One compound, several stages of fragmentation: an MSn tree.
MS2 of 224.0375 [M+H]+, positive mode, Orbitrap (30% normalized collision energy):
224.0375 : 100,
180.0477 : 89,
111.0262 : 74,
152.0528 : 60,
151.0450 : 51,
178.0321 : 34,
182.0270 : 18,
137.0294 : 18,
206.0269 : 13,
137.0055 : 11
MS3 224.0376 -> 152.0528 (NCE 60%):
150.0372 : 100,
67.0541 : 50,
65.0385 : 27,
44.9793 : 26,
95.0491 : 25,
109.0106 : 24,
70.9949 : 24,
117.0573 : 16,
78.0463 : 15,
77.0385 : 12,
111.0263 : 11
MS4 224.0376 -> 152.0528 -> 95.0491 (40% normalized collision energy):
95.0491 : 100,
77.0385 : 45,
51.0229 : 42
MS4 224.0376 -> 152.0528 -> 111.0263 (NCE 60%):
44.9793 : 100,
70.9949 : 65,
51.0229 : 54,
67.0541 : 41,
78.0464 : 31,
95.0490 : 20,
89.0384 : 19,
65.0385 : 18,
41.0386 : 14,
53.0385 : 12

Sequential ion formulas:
C10H10NO3S+ -(C2O3)-> C8H10NS+ -(C2H3N)-> C6H7S+
Formula	C10H9NO3S
Smiles	Cc1nc(-c2cc(C(=O)O)oc2C)cs1
